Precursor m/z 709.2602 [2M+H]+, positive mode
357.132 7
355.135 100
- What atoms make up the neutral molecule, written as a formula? C17H18N6OS
- MS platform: Bruker timsTOF Pro 2
- Collision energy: 40 eV
- CCS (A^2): 258.9
